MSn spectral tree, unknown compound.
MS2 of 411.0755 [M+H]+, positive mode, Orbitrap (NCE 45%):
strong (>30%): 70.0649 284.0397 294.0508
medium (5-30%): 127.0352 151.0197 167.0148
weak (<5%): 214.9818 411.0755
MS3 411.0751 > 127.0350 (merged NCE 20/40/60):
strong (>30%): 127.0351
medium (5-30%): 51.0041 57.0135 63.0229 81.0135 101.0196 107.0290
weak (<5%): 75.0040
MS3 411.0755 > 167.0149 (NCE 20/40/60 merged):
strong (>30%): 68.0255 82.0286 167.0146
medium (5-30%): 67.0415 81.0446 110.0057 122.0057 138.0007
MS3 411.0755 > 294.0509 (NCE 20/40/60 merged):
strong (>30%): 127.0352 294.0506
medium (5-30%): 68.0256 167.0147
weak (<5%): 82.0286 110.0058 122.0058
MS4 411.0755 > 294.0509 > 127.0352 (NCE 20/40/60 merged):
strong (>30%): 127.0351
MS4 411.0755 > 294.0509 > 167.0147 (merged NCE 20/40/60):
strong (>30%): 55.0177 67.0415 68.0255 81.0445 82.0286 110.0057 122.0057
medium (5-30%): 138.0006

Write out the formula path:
C17H17F2N4O2S2+ -(C10H12N4O2S2)-> C7H5F2+
FORMULA: C17H16F2N4O2S2
NAME: 1-[(3-{[(3,5-DIFLUOROPHENYL)METHYL]SULFANYL}-[1,2,4]TRIAZOLO[4,3-A]PYRIDIN-8-YL)SULFONYL]PYRROLIDINE
SMILES: O=S(=O)(c1cccn2c(SCc3cc(F)cc(F)c3)nnc12)N1CCCC1
